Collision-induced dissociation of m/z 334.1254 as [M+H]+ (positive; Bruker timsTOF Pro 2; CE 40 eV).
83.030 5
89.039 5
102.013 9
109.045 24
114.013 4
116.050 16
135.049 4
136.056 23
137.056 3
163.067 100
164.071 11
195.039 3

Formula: C14H16FN7S
Fragments: 109.045 C7H6F+, 102.013 C2H4N3S+, 89.039 C7H5+
Groups: thioether; benzene ring; aryl fluoride
Smiles: Cc1ccc(F)c(-n2nnnc2CSc2nncn2C(C)C)c1
Name: 1-(2-fluoro-5-methylphenyl)-5-({[4-(propan-2-yl)-4H-1,2,4-triazol-3-yl]sulfanyl}methyl)-1H-1,2,3,4-tetrazole
